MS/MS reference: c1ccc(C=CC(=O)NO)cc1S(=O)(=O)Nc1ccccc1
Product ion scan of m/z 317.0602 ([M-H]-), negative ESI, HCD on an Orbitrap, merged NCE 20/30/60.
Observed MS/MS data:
- HIGH: 92.050 317.059
- MID: 91.042 143.037 192.081 235.087 245.051 256.043 299.048
- LOW: 146.024 154.009 161.048 207.092
